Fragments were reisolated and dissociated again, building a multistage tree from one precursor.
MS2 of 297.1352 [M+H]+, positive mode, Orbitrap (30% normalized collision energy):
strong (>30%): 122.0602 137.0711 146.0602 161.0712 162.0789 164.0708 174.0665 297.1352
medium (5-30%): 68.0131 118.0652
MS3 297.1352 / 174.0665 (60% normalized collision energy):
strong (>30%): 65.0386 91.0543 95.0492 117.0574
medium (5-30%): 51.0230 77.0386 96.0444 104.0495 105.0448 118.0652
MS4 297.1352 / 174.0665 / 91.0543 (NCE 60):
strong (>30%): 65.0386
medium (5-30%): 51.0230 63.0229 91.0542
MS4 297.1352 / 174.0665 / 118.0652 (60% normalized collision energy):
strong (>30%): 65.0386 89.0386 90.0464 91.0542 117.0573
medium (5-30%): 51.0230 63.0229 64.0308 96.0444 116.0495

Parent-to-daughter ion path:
C16H17N4O2+, minus C7H9NO gives C9H8N3O+, minus C2HN3O gives C7H7+
C16H17N4O2+, minus C7H9NO gives C9H8N3O+, minus CN2O gives C8H8N+
1. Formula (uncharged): C16H16N4O2
2. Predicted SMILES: Cc1cc(N=Nc2ccc3c(c2)CCC(=O)N3)c(N)cc1O
